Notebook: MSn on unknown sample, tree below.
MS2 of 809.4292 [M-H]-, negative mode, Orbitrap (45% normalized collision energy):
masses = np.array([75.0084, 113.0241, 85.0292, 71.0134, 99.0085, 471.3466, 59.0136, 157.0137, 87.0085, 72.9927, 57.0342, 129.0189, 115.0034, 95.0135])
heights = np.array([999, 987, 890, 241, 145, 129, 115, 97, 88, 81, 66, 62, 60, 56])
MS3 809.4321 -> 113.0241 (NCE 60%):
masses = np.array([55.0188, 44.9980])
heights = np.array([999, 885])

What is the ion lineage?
C42H65O15- -(C37H60O12)-> C5H5O3-
Formula: C42H66O15
Name: Ilexoside xlviii
Smiles: CC1(C)CCC2(C(=O)OC3OC(CO)C(O)C(O)C3O)CCC3(C)C(=CCC4C5(C)CCC(OC6OC(C(=O)O)C(O)C(O)C6O)C(C)(CO)C5CCC43C)C2C1
Reported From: Chenopodium quinoa, Ilex rotunda, Ilex pernyi, Ilex kaushue
